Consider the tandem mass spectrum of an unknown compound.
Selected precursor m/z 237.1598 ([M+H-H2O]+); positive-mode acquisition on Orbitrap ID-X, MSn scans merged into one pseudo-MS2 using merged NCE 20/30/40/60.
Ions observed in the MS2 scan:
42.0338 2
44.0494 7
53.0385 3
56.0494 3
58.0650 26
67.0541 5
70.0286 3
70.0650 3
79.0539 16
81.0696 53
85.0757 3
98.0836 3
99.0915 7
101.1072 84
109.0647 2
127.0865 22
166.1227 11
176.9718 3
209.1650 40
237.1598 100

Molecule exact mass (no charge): 254.1630. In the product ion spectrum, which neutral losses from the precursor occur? CO (carbon monoxide) to 209.1650. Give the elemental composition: C13H22N2O3. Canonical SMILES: CN1CCN(C(=O)CC2(C(=O)O)CCCC2)CC1.
